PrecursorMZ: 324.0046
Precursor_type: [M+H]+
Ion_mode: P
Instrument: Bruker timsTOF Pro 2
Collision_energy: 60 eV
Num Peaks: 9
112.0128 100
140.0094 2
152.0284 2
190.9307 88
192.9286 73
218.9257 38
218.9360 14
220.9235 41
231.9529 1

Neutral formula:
C11H12BrF2NO3
Structure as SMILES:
CN(CC(O)CO)C(=O)c1cc(F)cc(Br)c1F
